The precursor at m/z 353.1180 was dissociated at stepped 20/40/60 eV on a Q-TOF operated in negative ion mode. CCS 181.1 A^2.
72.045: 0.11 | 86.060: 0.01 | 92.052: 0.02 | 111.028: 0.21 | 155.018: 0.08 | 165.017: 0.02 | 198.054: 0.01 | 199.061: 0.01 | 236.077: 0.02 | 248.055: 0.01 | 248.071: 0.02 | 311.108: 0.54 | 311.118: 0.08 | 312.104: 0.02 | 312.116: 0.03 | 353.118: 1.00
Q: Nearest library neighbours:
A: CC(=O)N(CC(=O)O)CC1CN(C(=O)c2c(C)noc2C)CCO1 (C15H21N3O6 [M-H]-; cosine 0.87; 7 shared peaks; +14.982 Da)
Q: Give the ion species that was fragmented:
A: [M-H]-
Q: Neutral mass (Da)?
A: 354.1249
Q: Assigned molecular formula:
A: C16H22N2O5S
Q: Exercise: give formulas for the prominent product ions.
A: 311.108 C14H19N2O4S-; 111.028 C6H7S-; 72.045 C3H6NO-
Q: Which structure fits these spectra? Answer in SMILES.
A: CC(=O)N(CC(=O)O)CC1CN(C(=O)c2cc(C)c(C)s2)CCO1
